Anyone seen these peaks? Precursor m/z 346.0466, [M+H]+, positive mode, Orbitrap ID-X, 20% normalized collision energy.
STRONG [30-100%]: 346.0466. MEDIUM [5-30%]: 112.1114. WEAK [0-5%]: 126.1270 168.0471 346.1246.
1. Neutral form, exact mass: 345.0398
2. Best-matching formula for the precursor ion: C14H21BrNO2S+
3. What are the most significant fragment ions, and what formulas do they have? 112.1114 C7H14N+
4. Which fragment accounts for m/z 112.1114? C7H14N+
5. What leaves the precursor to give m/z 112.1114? C7H7BrO2S
6. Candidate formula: C14H20BrNO2S
7. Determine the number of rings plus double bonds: 5
8. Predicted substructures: tertiary amine; benzene ring; piperidine; aryl bromide
9. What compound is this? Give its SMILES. CC(CS(=O)(=O)c1ccc(Br)cc1)N1CCCCC1
